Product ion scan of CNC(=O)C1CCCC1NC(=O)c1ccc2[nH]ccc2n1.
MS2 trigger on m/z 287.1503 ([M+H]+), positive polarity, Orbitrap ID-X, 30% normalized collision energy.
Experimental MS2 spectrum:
95.0492:999 "C6H7O+";144.0556:49 "C8H6N3+";162.0664:246 "C8H8N3O+";163.0505:105;176.0707:24;218.1180:186;256.1084:203 "C14H14N3O2+"
